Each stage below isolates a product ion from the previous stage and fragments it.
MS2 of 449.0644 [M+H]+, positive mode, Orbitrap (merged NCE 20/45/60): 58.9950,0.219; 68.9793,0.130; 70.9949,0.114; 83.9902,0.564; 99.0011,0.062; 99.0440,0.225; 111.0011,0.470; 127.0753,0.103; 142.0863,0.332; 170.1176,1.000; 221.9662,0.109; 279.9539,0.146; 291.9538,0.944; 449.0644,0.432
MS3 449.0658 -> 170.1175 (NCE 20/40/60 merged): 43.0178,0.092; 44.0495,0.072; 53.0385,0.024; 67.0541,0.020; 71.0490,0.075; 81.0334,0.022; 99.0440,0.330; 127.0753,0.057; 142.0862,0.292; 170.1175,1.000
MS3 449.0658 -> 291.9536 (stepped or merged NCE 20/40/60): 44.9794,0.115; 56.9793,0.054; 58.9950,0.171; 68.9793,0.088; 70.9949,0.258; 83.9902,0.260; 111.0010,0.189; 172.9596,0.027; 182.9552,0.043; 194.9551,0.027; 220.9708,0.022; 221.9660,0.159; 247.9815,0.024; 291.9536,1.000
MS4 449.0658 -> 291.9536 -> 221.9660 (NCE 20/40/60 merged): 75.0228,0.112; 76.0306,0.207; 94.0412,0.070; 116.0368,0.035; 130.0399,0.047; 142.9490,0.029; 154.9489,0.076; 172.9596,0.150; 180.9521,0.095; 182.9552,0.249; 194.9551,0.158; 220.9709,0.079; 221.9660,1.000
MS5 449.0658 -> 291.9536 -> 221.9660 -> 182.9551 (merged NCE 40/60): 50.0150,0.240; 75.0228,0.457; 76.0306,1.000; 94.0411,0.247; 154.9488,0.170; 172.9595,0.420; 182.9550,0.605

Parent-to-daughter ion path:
C19H22BrN4O2S+ -(C10H6BrN3S)-> C9H16NO2+
C19H22BrN4O2S+ -(C8H15NO2)-> C11H7BrN3S+
{"formula": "C19H21BrN4O2S", "smiles": "CCOC(=O)C1CCCN(Cc2cn3c(-c4ccc(Br)cc4)nnc3s2)C1"}
